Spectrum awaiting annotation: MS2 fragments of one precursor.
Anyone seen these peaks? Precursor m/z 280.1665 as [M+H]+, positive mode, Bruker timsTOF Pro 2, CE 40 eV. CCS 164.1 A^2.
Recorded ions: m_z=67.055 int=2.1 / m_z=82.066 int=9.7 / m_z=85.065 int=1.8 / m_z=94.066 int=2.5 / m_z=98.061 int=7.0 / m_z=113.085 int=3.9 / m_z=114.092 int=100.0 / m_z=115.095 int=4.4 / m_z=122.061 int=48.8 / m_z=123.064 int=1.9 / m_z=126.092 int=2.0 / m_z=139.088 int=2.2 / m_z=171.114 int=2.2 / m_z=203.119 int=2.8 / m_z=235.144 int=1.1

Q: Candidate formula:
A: C14H21N3O3
Q: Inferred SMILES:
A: COCC1(C(N)=O)CCCN1Cc1ncc(C2CC2)o1
